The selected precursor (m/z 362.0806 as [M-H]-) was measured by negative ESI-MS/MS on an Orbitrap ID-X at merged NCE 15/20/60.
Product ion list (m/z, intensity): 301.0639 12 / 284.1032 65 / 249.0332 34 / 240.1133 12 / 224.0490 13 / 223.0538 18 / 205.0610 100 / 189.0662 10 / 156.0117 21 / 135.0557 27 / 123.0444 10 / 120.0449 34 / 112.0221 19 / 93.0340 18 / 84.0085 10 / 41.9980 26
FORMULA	C16H17N3O5S
CLASS	Organoheterocyclic compounds > Lactams > Beta lactams
SMILES	CC1=C(C(=O)O)N2C(=O)C(NC(=O)C(N)c3ccc(O)cc3)C2SC1
NAME	cefadroxil
